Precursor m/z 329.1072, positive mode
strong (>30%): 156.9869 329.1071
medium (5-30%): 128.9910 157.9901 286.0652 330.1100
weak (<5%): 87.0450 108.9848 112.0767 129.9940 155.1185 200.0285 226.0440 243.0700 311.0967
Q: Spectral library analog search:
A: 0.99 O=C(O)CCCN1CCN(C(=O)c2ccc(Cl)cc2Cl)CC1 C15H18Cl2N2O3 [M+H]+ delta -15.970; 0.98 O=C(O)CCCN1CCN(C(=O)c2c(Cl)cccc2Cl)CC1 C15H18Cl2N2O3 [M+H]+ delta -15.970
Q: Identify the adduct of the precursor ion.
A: [M+H]+
Q: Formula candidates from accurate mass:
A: C13H17FN4O3S (-1.9 ppm), C15H18ClFN2O3 (+2.8 ppm), C14H21N2O3PS (-3.4 ppm), C15H21Cl2F3 (+8.2 ppm), C16H13FN4O3 (+8.4 ppm); 72 CHNOPSFCl formulas within 10 ppm
Q: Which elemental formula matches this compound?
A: C15H18ClFN2O3
Q: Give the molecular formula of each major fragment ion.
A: 311.0967 C15H17ClFN2O2+; 286.0652 C13H14ClFNO3+; 200.0285 C9H8ClFNO+; 156.9869 C7H3ClFO+; 128.9910 C6H3ClF+
Q: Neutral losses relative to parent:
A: H2O (water) to 311.0967
Q: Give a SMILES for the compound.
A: O=C(O)CCCN1CCN(C(=O)c2ccc(F)cc2Cl)CC1
Q: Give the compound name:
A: 4-[4-(2-chloro-4-fluorobenzoyl)piperazin-1-yl]butanoic acid
Q: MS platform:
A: Bruker timsTOF Pro 2
Q: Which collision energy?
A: 20/40/60 eV combined
Q: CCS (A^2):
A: 175.1
